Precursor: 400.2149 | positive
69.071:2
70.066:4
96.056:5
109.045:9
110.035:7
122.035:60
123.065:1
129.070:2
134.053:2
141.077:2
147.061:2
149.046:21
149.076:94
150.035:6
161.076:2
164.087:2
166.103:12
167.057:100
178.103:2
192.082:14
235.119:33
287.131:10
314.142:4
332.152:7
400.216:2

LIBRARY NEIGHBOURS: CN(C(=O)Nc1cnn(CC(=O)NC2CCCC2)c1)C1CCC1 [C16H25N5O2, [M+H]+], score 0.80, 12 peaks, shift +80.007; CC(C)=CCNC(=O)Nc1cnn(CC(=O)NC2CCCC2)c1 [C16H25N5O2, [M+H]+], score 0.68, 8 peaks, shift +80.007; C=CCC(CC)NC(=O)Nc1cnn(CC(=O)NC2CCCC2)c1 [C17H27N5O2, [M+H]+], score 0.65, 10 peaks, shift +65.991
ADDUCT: [M+H]+
FORMULA: C21H26FN5O2
FRAGMENTS: 167.057 C6H7N4O2+, 149.076 C10H10F+, 122.035 C5H4N3O+
DIAGNOSTIC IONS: 109.045 = fluorobenzyl
NAME: N-{1-[(cyclopentylcarbamoyl)methyl]-1H-pyrazol-4-yl}-2-(4-fluorophenyl)pyrrolidine-1-carboxamide
SMILES: O=C(Cn1cc(NC(=O)N2CCCC2c2ccc(F)cc2)cn1)NC1CCCC1
INSTRUMENT: Bruker timsTOF Pro 2
COLLISION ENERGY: 40 eV
CCS: 208.5
